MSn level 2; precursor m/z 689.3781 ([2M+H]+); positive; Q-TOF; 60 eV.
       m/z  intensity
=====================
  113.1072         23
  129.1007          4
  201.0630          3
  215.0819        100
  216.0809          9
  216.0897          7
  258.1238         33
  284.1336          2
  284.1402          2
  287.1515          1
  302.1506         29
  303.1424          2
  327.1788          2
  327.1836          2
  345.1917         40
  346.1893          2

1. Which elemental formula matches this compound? C18H24N4O3
2. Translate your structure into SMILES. COc1ccc(C)cc1-n1ccc(C(=O)N2CCN(CCO)CC2)n1
